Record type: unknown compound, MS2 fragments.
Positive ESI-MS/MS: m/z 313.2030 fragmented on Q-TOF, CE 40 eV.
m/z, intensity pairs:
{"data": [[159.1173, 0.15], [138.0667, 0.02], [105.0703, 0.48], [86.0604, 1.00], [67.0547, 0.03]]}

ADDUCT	[M+H]+
PRECURSOR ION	C18H25N4O+
FORMULA	C18H24N4O
SMILES	Cc1cccc(C2(NC(=O)CCCn3cncn3)CCCC2)c1
NAME	N-[1-(3-methylphenyl)cyclopentyl]-4-(1H-1,2,4-triazol-1-yl)butanamide
